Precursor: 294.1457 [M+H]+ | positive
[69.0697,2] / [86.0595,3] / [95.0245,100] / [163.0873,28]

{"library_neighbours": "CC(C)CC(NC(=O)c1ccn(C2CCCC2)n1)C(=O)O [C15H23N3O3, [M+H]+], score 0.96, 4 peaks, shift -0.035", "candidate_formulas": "C17H18F3N (-2.4 ppm), C14H19N3O4 (+3.0 ppm), C9H19F4N3O3 (+7.4 ppm); 21 CHNOPSFCl formulas within 10 ppm", "formula": "C14H19N3O4", "precursor_ion": "C14H20N3O4+", "fragments": "163.0873 C9H11N2O+; 95.0245 C4H3N2O+", "smiles": "O=C(O)C1CN(C(=O)c2ccn(C3CCCC3)n2)CCO1", "instrument": "Bruker timsTOF Pro 2", "collision_energy": "40 eV", "ccs": "166.3"}
